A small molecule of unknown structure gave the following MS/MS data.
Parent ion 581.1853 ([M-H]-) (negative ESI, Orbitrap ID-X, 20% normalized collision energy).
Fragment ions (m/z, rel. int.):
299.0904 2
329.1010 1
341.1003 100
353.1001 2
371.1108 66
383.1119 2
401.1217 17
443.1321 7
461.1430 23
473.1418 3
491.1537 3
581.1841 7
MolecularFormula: C27H34O14. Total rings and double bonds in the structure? 11. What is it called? 1-[2,4,6-Trihydroxy-3,5-bis(beta-D-glucopyranosyl)phenyl]-3-phenyl-1-propanone. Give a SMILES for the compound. O=C(CCc1ccccc1)c1c(O)c(C2OC(CO)C(O)C(O)C2O)c(O)c(C2OC(CO)C(O)C(O)C2O)c1O.
